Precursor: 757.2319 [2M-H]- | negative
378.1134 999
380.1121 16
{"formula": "C17H21N3O5S", "instrument": "Bruker timsTOF Pro 2", "collision_energy": "20 eV", "ccs": "255.6"}
